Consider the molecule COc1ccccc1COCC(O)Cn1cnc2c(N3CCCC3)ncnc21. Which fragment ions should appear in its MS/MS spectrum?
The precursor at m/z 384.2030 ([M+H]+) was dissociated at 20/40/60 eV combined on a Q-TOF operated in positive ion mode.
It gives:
(91.055 0.40) "C7H7+",(93.070 0.07) "C7H9+",(121.065 0.46) "C8H9O+",(148.062 0.12) "C6H6N5+",(190.109 0.37) "C9H12N5+",(203.116 0.04),(262.131 0.15) "C12H16N5O2+",(384.204 1.00) "C20H26N5O3+"
